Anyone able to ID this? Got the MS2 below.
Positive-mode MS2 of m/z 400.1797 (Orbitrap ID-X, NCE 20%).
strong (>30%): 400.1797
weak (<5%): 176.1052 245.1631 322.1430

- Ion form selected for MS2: [M+H]+
- Neutral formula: C20H25N5O2S
- Predicted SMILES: Cc1cc(N2CCC(N(C)S(=O)(=O)Cc3ccccc3)C2)n2nc(C)cc2n1
